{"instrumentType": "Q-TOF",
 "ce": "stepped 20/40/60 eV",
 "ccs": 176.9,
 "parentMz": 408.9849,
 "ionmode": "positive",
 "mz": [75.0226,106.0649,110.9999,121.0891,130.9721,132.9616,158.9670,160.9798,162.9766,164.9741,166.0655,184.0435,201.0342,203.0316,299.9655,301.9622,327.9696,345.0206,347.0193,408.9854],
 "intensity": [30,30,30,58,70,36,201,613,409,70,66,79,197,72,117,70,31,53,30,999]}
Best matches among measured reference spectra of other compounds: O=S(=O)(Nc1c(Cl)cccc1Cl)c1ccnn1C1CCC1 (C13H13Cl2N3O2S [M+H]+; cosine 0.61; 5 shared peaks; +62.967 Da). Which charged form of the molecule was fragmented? [M+H]+. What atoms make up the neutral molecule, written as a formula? C14H14Cl2N2O4S2. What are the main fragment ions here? 299.9655 C12H8Cl2NO2S+; 184.0435 C8H10NO2S+; 110.9999 C6H4Cl+. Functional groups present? aniline nitrogen; sulfonamide; benzene ring; aryl chloride. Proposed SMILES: CN(C)S(=O)(=O)c1cccc(S(=O)(=O)Nc2cc(Cl)ccc2Cl)c1.
